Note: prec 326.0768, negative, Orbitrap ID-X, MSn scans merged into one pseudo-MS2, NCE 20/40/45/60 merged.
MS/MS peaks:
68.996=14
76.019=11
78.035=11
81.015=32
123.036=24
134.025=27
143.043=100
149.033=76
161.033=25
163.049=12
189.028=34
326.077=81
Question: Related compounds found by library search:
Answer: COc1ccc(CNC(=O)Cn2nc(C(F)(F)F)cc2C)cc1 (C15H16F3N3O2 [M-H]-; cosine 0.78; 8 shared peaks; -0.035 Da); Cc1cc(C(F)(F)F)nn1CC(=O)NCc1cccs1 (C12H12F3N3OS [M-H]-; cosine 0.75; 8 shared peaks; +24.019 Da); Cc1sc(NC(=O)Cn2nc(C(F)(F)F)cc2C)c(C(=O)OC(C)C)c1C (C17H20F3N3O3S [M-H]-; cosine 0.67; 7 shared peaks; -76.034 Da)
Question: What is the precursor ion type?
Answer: [M-H]-
Question: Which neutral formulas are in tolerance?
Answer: C17H14FN3OS (-0.3 ppm), C10H14N7O4P (-1.3 ppm), C14H12F3N3O3 (+3.1 ppm); 35 CHNOPSFCl formulas within 5 ppm
Question: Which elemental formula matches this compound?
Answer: C14H12F3N3O3
Question: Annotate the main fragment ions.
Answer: 189.028 C7H4F3N2O-; 149.033 C5H4F3N2-; 143.043 C6H5F2N2-
Question: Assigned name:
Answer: N-(1,3-benzodioxol-5-yl)-2-[5-methyl-3-(trifluoromethyl)-1H-pyrazol-1-yl]acetamide
Question: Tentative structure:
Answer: Cc1cc(C(F)(F)F)nn1CC(=O)Nc1ccc2c(c1)OCO2
